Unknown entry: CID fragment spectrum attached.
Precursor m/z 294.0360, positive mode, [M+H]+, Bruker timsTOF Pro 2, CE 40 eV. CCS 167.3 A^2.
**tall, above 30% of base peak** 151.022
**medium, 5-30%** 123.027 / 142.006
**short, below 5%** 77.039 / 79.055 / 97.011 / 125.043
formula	C14H12ClNO2S
smiles	O=C(Nc1ccc(O)c(Cl)c1)c1cc2c(s1)CCC2
